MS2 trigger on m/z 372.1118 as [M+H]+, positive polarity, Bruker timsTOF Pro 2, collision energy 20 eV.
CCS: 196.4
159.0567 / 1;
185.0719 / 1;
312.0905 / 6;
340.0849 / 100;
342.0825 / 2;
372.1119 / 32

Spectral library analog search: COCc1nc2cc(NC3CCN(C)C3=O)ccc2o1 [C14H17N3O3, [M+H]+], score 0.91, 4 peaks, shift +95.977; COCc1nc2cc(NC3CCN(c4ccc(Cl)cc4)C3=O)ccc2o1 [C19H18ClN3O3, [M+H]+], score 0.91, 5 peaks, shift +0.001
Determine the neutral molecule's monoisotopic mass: 371.1037
Formula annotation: C19H18ClN3O3
Give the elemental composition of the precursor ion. C19H19ClN3O3+
Anyone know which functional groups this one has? lactam; methoxy; aniline nitrogen; benzene ring; aryl chloride
Write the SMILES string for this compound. COCc1nc2cc(NC3CCN(c4cccc(Cl)c4)C3=O)ccc2o1
